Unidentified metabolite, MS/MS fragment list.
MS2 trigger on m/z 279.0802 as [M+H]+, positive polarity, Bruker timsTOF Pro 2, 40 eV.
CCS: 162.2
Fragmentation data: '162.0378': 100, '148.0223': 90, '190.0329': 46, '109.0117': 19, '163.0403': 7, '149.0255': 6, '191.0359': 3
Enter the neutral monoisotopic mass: 278.0725
PRECURSOR_FORMULA: C13H15N2O3S+
Product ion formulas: 190.0329 C10H8NOS+; 162.0378 C9H8NS+; 148.0223 C8H6NS+
Determine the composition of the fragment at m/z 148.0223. C8H6NS+
Neutral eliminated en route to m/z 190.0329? C3H7NO2
What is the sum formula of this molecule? C13H14N2O3S
Ring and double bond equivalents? 8
Contained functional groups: ester, amide, methoxy, benzene ring, thiazole
Which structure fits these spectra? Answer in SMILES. COC(=O)CNC(=O)CCc1nc2ccccc2s1
